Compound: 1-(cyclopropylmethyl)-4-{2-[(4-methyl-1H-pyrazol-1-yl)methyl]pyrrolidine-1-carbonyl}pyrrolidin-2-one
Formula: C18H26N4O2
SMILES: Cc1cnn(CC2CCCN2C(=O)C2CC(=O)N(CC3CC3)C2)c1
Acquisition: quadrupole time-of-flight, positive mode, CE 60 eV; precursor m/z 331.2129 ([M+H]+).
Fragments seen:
dominant, > 30 %: m/z 70.0653 [C4H8N+], 91.0545 [C7H7+], 138.0911 [C8H12NO+]
intermediate, 5–30 %: m/z 84.0808 [C5H10N+], 91.0521, 93.0453 [C5H5N2+], 95.0600 [C5H7N2+], 105.0704, 120.0550 [C6H6N3+]
minor, ≤ 5 %: m/z 67.0535 [C5H7+], 68.0494 [C4H6N+], 69.0340 [C4H5O+], 69.0699 [C5H9+], 124.0390 [C6H6NO2+], 174.1329
